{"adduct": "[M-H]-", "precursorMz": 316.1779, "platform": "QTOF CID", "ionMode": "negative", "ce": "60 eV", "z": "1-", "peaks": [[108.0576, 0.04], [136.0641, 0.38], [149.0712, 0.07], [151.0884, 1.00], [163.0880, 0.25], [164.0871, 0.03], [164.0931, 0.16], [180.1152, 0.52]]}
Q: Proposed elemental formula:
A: C16H23N5O2
Q: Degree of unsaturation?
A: 8
Q: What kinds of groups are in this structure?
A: urea
Q: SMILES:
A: CCc1n[nH]c(=O)c(CNC(=O)NCCn2cccc2)c1CC
Q: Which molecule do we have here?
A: 1-[(5,6-diethyl-3-oxo-2,3-dihydropyridazin-4-yl)methyl]-3-[2-(1H-pyrrol-1-yl)ethyl]urea
